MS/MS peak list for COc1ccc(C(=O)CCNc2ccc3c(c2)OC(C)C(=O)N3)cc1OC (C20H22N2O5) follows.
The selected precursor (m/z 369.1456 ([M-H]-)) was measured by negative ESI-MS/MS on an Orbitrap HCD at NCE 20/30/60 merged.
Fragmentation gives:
165.0542; 999 "C9H9O3-"
150.0309; 472 "C8H6O3-"
189.0654; 318 "C10H9N2O2-"
161.0706; 146 "C9H9N2O-"
135.0553; 120 "C7H7N2O-"
122.0363; 117 "C7H6O2-"
145.0394; 79 "C8H5N2O-"
177.0655; 67 "C9H9N2O2-"
354.1193; 65 "C19H18N2O5-"
161.0343; 59 "C8H5N2O2-"
171.0550; 54 "C10H7N2O-"
369.1425; 40 "C20H21N2O5-"
